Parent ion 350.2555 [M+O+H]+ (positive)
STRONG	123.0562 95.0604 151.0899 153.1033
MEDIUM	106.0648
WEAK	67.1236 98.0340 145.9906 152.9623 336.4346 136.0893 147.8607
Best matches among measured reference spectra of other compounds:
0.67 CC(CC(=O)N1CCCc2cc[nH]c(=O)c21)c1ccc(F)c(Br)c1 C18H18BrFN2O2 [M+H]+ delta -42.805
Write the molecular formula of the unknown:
C18H31N5O
How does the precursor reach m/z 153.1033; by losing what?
C10H19N3O
Elucidated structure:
O=C(NCCn1cccn1)N1CCCN(CC2CCCCC2)CC1
MS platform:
Bruker timsTOF Pro 2
CE:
60 eV
CCS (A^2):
182.4
